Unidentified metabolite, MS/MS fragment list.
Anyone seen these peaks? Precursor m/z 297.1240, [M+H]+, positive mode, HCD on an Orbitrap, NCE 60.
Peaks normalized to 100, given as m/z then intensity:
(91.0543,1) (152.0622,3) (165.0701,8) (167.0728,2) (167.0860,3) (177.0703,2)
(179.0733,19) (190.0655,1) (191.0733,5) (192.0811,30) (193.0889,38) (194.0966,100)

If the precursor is [M+H]+, then M = 297.1240 - 1.0073 = 296.1167 Da.
16 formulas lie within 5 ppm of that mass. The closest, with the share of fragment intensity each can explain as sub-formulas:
C10H22ClN4O2P -0.6 ppm, 2%
C8H18FN6O3P +1.8 ppm, 89%
C17H16N2O3 +2.1 ppm, 99%
C9H17F5N2O3 +2.7 ppm, 18%
C15H18F2N2S +2.9 ppm, 3%
C17H16N2O3 explains the most fragment signal, so it is taken as the formula (+2.1 ppm, 11 rings plus double bonds).
Reading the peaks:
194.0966 C14H12N+, loss of C3H5NO3
193.0889 C14H11N+, loss of C3H6NO3
192.0811 C14H10N+, loss of C3H7NO3
179.0733 C13H9N+, loss of C4H8NO3
165.0701 C13H9+, loss of C4H8N2O3
Q: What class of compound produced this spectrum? Organoheterocyclic compounds > Benzazepines > Dibenzazepines
The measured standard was Eslicarbazepine acetate (C17H16N2O3), SMILES CC(=O)OC1Cc2ccccc2N(C(N)=O)c2ccccc21.
